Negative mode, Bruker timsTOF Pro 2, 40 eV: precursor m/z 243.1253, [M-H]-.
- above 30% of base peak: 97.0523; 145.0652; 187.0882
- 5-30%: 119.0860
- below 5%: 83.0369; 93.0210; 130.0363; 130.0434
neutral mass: 244.1324
precursor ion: C13H15N4O-
fragments: 145.0652 C10H9O-; 119.0860 C9H11-; 97.0523 C3H5N4-
formula: C13H16N4O
rdbe: 8
groups: amide, benzene ring
name: 2-(3,5-dimethylphenyl)-N-(4-methyl-4H-1,2,4-triazol-3-yl)acetamide
smiles: Cc1cc(C)cc(CC(=O)Nc2nncn2C)c1
